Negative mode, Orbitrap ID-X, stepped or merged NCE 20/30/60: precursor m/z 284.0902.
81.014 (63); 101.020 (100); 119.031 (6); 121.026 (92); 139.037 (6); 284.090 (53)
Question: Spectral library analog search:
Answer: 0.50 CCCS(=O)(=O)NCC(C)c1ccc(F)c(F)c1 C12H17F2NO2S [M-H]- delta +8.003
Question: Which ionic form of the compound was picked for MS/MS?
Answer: [M-H]-
Question: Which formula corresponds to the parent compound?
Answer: C14H14F3NO2
Question: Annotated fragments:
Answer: 121.026 C5H4F3-; 101.020 C5H3F2-
Question: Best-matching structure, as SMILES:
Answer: O=C(O)C12CN(Cc3ccccc3)CC1(C(F)(F)F)C2
Question: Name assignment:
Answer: 3-Benzyl-5-(trifluoromethyl)-3-azabicyclo[3.1.0]hexane-1-carboxylic acid
